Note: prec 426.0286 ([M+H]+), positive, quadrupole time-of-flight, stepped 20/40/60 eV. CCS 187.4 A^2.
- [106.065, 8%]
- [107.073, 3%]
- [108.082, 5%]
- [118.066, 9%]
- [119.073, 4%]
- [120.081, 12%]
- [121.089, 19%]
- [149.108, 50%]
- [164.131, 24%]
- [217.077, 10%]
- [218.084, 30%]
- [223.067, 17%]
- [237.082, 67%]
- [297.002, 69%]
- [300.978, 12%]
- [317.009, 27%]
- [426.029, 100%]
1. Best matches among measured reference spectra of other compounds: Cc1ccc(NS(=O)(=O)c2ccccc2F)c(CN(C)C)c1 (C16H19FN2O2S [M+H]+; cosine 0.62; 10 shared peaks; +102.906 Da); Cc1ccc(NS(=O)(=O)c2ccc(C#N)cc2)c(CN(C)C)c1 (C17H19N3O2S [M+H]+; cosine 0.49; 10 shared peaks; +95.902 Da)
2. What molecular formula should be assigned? C17H17BrFN3O2S
3. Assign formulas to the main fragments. 149.108 C9H13N2+, 119.073 C8H9N+, 118.066 C8H8N+, 107.073 C7H9N+, 106.065 C7H8N+
4. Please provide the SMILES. Cc1ccc(NS(=O)(=O)c2cc(Br)c(C#N)cc2F)c(CN(C)C)c1
